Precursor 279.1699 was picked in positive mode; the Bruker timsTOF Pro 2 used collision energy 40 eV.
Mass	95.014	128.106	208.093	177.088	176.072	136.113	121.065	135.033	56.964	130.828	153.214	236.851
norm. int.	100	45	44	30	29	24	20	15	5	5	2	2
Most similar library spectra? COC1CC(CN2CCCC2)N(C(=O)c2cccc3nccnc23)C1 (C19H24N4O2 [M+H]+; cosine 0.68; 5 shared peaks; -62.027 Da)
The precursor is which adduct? [M+H]+
Possible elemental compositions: C15H22N2O3 (-1.5 ppm), C13H21F3N2O (+7.3 ppm), C13H27O4P (-7.5 ppm); 13 CHNOPSFCl formulas within 10 ppm
Candidate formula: C15H22N2O3
Fragment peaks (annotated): 176.072 C10H10NO2+; 136.113 C9H14N+; 128.106 C7H14NO+; 121.065 C8H9O+; 95.014 C5H3O2+
Which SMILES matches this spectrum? COC1CC(CN2CCCC2)N(C(=O)c2ccco2)C1
